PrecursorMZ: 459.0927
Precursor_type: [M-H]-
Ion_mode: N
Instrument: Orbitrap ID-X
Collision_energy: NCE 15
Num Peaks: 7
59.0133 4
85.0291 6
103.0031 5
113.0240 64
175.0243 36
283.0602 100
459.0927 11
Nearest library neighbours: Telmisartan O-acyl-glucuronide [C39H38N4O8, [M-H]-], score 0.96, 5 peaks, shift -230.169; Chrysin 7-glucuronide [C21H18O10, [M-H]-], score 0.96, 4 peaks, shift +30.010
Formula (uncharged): C22H20O11
Which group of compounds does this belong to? Phenylpropanoids and polyketides > Flavonoids > Flavonoid glycosides
Moieties: carboxylic acid, phenol, alcohol, methoxy, glycoside, benzene ring
What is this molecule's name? Wogonoside
Please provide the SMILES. COc1c(OC2OC(C(=O)O)C(O)C(O)C2O)cc(O)c2c(=O)cc(-c3ccccc3)oc12
